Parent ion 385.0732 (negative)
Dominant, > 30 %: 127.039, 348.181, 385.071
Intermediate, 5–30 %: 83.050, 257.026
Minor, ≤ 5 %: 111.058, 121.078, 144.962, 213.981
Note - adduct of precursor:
[M-H]-
Monoisotopic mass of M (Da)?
386.0800
Which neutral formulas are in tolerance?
C17H20Cl2N2O4 (+1.2 ppm), C22H15N2O3P (-4.0 ppm), C11H22Cl2F2N2O6 (-4.7 ppm), C10H14ClF3N8O3 (-6.4 ppm); 193 CHNOPSFCl formulas within 10 ppm
Proposed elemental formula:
C17H20Cl2N2O4
Which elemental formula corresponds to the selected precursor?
C17H19Cl2N2O4-
Can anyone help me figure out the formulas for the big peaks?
257.026 C11H11Cl2N2O-; 127.039 C6H7O3-; 83.050 C5H7O-
Q: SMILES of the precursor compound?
CC(CC(=O)O)CC(=O)N1CCN(C(=O)c2cc(Cl)cc(Cl)c2)CC1
Instrument:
Bruker timsTOF Pro 2
CE:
stepped 20/40/60 eV
CCS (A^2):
197.9
